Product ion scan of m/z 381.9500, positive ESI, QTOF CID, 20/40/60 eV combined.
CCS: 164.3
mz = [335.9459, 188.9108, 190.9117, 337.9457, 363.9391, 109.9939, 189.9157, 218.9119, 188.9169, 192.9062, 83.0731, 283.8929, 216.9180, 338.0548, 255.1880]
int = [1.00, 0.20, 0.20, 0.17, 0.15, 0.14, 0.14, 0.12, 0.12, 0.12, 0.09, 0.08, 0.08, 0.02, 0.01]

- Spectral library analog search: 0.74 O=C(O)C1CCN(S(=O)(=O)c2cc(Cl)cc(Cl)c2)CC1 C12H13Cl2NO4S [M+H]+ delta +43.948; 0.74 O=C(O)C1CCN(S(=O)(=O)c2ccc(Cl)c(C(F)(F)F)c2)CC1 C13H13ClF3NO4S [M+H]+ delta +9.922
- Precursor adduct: [M+H]+
- Empirical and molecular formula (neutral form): C12H13BrClNO4S
- Any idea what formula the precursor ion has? C12H14BrClNO4S+
- Formula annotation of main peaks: 363.9391 C12H12BrClNO3S+, 335.9459 C11H12BrClNO2S+, 188.9108 C6H3BrCl+
- Can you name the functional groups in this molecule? carboxylic acid, sulfonamide, benzene ring, piperidine, aryl chloride, aryl bromide
- Inferred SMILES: O=C(O)C1CCCN(S(=O)(=O)c2cccc(Br)c2Cl)C1
